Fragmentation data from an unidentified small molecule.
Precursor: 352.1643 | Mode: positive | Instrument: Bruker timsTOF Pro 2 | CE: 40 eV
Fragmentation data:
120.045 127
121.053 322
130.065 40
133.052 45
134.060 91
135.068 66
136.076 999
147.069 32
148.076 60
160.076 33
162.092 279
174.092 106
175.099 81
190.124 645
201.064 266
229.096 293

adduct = [M+H]+
formula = C18H20F3N3O
smiles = COc1ccccc1N1CCC(Nc2cc(C(F)(F)F)ccn2)CC1
name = N-[1-(2-methoxyphenyl)piperidin-4-yl]-4-(trifluoromethyl)pyridin-2-amine
